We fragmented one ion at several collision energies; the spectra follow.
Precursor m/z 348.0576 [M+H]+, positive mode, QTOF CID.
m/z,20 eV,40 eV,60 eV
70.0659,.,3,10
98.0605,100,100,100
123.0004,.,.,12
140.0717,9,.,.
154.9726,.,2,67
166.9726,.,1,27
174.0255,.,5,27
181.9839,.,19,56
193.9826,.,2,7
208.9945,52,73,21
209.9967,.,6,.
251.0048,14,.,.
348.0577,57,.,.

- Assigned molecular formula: C16H14ClN3O2S
- Compound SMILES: O=C1CCCC(Cc2nc(-c3sc4ccccc4c3Cl)no2)N1
